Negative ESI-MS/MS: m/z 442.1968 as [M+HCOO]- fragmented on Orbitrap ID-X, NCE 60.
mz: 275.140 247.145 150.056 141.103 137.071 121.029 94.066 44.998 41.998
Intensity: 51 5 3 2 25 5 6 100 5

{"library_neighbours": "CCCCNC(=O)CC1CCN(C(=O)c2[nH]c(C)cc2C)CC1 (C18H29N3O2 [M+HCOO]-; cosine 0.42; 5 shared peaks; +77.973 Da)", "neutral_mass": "397.2002", "formula": "C22H27N3O4", "fragments": "275.140 C15H19N2O3-; 137.071 C7H9N2O-; 44.998 CHO2-", "diagnostic_ions": "41.998 = cyanate", "name": "N-[(2H-1,3-BENZODIOXOL-5-YL)METHYL]-2-[1-(3,5-DIMETHYL-1H-PYRROLE-2-CARBONYL)PIPERIDIN-4-YL]ACETAMIDE", "smiles": "C1CC(CC(=O)NCc2ccc3c(c2)OCO3)CCN1C(=O)c1[nH]c(C)cc1C"}
